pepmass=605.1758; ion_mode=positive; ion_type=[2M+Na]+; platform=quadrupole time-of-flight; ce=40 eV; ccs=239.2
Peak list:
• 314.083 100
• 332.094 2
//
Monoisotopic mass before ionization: 291.0929
Formula: C15H17NO3S
Determine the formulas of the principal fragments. 314.083 C15H17NNaO3S+
What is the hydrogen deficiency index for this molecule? 8
